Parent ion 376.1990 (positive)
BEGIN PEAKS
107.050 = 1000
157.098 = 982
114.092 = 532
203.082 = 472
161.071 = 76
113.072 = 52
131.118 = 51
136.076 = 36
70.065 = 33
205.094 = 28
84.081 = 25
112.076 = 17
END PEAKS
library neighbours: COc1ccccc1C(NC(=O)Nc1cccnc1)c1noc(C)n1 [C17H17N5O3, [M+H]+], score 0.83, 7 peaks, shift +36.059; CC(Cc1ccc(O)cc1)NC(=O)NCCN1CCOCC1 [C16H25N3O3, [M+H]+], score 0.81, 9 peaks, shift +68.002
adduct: [M+H]+
candidate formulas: C18H25N5O4 (+2.8 ppm), C14H30FNO9 (+3.4 ppm), C12H26N9O3P (+5.6 ppm), C17H28F2N3O2P (+8.0 ppm), C12H30ClN5O6 (+8.7 ppm); 56 CHNOPSFCl formulas within 10 ppm
formula: C18H25N5O4
rdbe: 9
smiles: COc1ccccc1C(NC(=O)NCCN1CCOCC1)c1noc(C)n1
name: 3-[(2-methoxyphenyl)(5-methyl-1,2,4-oxadiazol-3-yl)methyl]-1-[2-(morpholin-4-yl)ethyl]urea
instrument: Bruker timsTOF Pro 2
collision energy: 40 eV
ccs: 190.6
